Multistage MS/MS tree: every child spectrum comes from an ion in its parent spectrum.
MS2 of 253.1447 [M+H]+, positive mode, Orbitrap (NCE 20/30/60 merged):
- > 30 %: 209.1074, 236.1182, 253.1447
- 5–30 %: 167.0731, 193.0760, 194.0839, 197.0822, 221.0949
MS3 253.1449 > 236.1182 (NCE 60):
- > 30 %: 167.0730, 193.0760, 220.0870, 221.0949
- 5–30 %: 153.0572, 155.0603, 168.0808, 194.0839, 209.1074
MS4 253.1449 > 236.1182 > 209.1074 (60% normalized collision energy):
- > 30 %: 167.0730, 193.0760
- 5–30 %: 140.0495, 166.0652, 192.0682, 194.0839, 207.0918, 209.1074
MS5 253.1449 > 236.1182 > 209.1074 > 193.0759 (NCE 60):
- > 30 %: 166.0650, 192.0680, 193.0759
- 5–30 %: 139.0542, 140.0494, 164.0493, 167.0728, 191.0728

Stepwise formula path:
C15H17N4+ -(H3N)-> C15H14N3+ -(CHN)-> C14H13N2+ -(CH4)-> C13H9N2+
formula: C15H16N4
smiles: CC1CCN(c2cccc(-n3cccn3)c2C#N)C1
